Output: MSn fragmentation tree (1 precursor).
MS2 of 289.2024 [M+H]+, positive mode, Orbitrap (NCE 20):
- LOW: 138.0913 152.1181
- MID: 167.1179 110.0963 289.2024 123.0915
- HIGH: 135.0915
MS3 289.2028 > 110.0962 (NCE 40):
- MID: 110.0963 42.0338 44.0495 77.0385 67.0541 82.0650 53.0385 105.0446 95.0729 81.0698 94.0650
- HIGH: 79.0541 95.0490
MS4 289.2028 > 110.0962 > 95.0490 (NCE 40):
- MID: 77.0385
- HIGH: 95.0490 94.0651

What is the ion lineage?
C16H25N4O+ -(C9H13N3O)-> C7H12N+
{"formula": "C16H24N4O", "smiles": "Cn1ncc(C2CC2)c1CNC(=O)C1NCC12CCCC2"}
